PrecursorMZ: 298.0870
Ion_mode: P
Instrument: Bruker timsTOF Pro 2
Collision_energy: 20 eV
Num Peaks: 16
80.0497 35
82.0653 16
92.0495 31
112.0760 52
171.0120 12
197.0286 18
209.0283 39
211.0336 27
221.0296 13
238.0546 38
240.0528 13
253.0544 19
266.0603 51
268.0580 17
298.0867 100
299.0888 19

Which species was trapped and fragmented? [M+H]+
Exact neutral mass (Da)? 297.0793
Formula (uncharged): C12H13ClFN5O
Which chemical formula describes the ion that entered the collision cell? C12H14ClFN5O+
Assigned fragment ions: 266.0603 C11H10ClFN5+; 209.0283 C10H7ClFN2+; 197.0286 C9H7ClFN2+; 171.0120 C7H5ClFN2+; 82.0653 C5H8N+; 80.0497 C5H6N+
Which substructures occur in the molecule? methoxy, pyridine, pyrrolidine, aryl fluoride, aryl chloride
Q: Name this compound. 5-chloro-3-fluoro-2-[(3S,4S)-3-methoxy-4-(1H-1,2,3-triazol-4-yl)pyrrolidin-1-yl]pyridine
Putative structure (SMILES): COC1CN(c2ncc(Cl)cc2F)CC1c1c[nH]nn1
